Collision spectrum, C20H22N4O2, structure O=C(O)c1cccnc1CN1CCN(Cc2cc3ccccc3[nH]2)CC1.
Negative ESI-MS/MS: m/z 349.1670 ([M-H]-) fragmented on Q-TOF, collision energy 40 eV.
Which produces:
MZ: 129.058, 305.178, 130.065, 145.077, 220.109, 116.050, 173.108, 171.092
Abundance: 1.00, 0.78, 0.19, 0.09, 0.08, 0.07, 0.05, 0.03
